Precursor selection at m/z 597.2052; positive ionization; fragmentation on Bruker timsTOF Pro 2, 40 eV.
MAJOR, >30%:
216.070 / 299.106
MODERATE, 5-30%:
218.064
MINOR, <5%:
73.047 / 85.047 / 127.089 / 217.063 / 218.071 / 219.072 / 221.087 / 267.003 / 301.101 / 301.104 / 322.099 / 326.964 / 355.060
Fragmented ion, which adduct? [2M+H]+. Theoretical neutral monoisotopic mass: 298.0987. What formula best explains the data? C13H18N2O4S. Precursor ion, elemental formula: C26H37N4O8S2+. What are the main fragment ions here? 299.106 C13H19N2O4S+, 216.070 C9H14NO3S+. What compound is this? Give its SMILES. CS(=O)(=O)c1ccc(OCCNC(=O)NC2CC2)cc1. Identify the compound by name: 3-cyclopropyl-1-[2-(4-methanesulfonylphenoxy)ethyl]urea.
